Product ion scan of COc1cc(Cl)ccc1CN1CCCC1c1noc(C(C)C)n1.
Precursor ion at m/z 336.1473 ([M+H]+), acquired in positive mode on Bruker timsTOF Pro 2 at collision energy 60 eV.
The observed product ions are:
89.0393	0.18 <C7H5+>
91.0543	0.03 <C7H7+>
99.0002	0.10 <C5H4Cl+>
125.0158	1.00 <C7H6Cl+>
155.0265	0.10 <C8H8ClO+>
